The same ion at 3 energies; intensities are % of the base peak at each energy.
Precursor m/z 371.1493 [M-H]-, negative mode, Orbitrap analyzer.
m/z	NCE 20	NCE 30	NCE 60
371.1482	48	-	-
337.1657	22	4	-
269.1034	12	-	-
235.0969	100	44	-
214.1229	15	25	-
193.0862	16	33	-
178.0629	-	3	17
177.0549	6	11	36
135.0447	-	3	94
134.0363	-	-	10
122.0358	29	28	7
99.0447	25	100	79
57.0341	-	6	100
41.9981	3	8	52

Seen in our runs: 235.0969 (C13H15O4-) tops the low-energy scan, 57.0341 (C3H5O-) tops the high-energy scan.
1. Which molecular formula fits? C21H24O6
2. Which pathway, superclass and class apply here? Shikimates and Phenylpropanoids; Diarylheptanoids
3. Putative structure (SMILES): COc1cc(CCC(=O)CC(=O)CCc2ccc(O)c(OC)c2)ccc1O
4. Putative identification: Tetrahydrocurcumin
5. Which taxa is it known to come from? Curcuma longa
